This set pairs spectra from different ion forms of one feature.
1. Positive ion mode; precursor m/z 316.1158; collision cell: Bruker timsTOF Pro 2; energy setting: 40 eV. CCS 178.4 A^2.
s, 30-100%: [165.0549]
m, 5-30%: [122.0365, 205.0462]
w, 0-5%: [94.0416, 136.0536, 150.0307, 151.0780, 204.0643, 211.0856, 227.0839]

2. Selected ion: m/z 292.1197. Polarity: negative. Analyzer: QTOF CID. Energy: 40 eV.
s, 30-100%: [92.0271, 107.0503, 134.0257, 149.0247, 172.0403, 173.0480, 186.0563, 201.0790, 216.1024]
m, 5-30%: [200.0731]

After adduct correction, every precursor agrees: 293.1266 from 316.1158 as [M+Na]+; 293.1270 from 292.1197 as [M-H]-.
What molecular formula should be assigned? C15H19NO5
Product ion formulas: from the [M-H]- precursor, 216.1024 C13H14NO2-; 172.0403 C10H6NO2-; 149.0247 C8H5O3-; 107.0503 C7H7O-; 92.0271 C6H4O-
Report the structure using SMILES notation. COc1ccc(C(=O)NC2(C(=O)O)CCCC2)c(OC)c1
